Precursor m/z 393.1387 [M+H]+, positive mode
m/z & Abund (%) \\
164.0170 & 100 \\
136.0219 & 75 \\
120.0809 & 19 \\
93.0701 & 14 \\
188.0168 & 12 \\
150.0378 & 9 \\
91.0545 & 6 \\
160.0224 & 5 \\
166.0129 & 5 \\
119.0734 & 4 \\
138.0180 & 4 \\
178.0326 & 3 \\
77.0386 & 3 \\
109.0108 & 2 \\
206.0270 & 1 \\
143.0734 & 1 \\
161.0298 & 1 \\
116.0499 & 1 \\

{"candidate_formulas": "C18H27ClFO4P (-1.3 ppm), C21H20N4O2S (+1.9 ppm), C19H25N2O3PS (-2.4 ppm), C16H20F4N4OS (+5.2 ppm), C14H17FN10OS (+5.8 ppm); 153 CHNOPSFCl formulas within 10 ppm", "formula": "C21H20N4O2S", "precursor_ion": "C21H21N4O2S+", "smiles": "c1(Cn2ccnc2)ccc(CNC(=O)CC2Sc3ccccc3NC2=O)cc1", "instrument": "Bruker timsTOF Pro 2", "collision_energy": "60 eV", "ccs": "190.5"}
